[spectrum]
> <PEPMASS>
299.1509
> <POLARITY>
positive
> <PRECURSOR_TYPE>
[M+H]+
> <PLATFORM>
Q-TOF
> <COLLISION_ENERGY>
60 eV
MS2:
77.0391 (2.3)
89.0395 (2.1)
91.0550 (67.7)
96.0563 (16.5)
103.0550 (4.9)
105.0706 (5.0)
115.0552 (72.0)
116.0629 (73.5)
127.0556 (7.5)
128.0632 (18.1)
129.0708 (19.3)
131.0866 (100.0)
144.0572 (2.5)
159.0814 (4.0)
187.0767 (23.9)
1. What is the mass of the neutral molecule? 298.1430
2. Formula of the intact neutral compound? C16H18N4O2
3. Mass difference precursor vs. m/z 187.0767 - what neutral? C4H8N4
4. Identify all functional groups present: amide; benzene ring; furan
5. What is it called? 3,4,7-trimethyl-N-[(2-methyl-2H-1,2,3-triazol-4-yl)methyl]-1-benzofuran-2-carboxamide
6. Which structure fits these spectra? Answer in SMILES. Cc1ccc(C)c2c(C)c(C(=O)NCc3cnn(C)n3)oc12
